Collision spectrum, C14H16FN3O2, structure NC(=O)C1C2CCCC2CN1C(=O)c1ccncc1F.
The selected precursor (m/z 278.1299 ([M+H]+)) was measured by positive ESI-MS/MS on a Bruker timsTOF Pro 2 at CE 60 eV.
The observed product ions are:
strong (>30%): 81.071 [C6H9+] 97.033 [C5H4FN+] 98.040 [C5H5FN+] 110.097 [C7H12N+]
medium (5-30%): 76.019 77.040 78.035 79.055 91.055 [C7H7+] 93.071 96.025 [C5H3FN+] 124.020 [C6H3FNO+]
weak (<5%): 70.022 71.030 105.045 108.081 [C7H10N+] 157.077 163.068 [C9H8FN2+] 169.078 185.108
